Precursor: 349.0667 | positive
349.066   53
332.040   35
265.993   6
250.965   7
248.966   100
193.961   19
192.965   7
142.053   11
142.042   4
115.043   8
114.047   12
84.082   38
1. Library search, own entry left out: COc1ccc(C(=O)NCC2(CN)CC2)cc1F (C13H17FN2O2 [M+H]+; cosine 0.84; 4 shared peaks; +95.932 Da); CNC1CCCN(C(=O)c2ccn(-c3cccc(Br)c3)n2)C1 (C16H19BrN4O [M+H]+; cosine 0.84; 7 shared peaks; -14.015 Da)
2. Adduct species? [M+H]+
3. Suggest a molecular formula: C15H17BrN4O
4. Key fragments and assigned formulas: 332.040 C15H15BrN3O+; 265.993 C10H9BrN3O+; 248.966 C10H6BrN2O+; 142.053 C9H6N2+; 84.082 C5H10N+
5. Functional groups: amide, primary amine, benzene ring, piperidine, pyrazole, aryl bromide
6. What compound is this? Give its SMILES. NC1CCCN(C(=O)c2[nH]nc(-c3ccccc3)c2Br)C1
7. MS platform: Bruker timsTOF Pro 2
8. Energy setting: 20/40/60 eV combined
9. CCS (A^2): 176.8
